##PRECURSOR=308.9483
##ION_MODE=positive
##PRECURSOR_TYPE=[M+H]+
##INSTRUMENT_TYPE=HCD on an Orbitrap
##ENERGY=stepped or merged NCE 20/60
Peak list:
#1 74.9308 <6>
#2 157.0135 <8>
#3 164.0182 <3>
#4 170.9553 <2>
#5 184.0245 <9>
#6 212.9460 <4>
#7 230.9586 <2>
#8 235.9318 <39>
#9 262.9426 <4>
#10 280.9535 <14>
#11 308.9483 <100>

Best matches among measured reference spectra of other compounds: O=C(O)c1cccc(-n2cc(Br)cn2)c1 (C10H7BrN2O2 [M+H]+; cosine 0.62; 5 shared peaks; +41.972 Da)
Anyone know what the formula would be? C9H4BrF3N2O2
Annotate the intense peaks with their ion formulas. 280.9535 C8H5BrF3N2O+, 262.9426 C8H3BrF3N2+, 184.0245 C8H3F3N2+
Structure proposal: c1c(C(=O)O)nc2c(C(F)(F)F)cc(Br)cn12
